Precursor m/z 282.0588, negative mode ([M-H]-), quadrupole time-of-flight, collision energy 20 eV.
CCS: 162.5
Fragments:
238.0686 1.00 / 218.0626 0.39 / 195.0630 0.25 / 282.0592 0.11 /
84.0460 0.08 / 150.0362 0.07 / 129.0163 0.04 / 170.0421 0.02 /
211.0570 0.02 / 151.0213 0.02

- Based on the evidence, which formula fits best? C13H11F2NO4
- Top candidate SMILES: O=C(NC1COc2cc(F)cc(F)c21)C1(C(=O)O)CC1
